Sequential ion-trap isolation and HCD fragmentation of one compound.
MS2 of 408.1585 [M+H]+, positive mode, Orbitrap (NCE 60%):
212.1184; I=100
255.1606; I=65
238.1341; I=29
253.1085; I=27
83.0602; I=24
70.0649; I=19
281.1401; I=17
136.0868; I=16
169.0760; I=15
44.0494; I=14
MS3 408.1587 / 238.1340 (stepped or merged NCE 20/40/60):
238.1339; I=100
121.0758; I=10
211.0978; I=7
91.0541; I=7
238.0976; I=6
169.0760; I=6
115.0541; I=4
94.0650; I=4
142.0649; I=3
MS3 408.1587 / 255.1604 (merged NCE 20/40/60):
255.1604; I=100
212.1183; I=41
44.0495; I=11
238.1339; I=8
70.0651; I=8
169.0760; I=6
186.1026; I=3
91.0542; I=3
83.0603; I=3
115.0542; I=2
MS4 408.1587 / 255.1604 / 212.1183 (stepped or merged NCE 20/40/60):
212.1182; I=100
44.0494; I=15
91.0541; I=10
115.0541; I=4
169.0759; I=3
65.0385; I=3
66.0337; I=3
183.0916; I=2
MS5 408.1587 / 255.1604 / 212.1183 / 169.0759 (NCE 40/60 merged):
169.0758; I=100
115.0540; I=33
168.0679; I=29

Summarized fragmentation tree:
C22H23ClN5O+, minus C7H7ClN2O gives C15H16N3+
C22H23ClN5O+, minus C7H4ClNO gives C15H19N4+, minus C2H5N gives C13H14N3+, minus C2H5N gives C11H9N2+
1. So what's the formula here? C22H22ClN5O
2. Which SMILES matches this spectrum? Cc1ccccc1-c1ccc(N2CCN(C(=O)Nc3ccccc3Cl)CC2)nn1
